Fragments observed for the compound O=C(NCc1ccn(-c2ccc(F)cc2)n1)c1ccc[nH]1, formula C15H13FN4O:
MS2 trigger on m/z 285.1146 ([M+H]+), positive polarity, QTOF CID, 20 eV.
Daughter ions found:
94.0293; 3 C5H4NO+ / 175.0674; 100 C10H8FN2+ / 192.0937; 9 C10H11FN3+ / 242.1086; 3 / 268.0886; 8 C15H11FN3O+ / 285.1155; 3 C15H14FN4O+.
